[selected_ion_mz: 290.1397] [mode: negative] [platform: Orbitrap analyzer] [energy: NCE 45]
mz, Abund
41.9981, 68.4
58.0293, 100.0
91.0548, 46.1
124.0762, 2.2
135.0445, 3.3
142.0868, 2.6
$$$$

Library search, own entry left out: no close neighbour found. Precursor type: [M-H]-. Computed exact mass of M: 291.1471. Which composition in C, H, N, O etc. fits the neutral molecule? C16H21NO4. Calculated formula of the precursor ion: C16H20NO4-. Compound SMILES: O=C(CC1CCCCO1)NCCc1cccc(C(=O)O)c1.
